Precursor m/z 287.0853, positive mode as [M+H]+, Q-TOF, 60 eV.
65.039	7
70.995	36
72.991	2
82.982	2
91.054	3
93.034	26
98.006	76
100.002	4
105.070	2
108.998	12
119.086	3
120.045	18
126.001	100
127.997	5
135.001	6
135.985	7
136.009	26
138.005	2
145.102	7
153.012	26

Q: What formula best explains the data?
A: C15H14N2O2S
Q: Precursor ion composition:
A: C15H15N2O2S+
Q: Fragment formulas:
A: 153.012 C6H5N2OS+; 136.009 C6H4N2S+; 135.985 C6H2NOS+; 135.001 C6H3N2S+; 93.034 C6H5O+; 65.039 C5H5+
Q: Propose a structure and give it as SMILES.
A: CC(C)Oc1ccc(Oc2ncnc3ccsc23)cc1
Q: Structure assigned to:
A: 4-[4-(propan-2-yloxy)phenoxy]thieno[3,2-d]pyrimidine
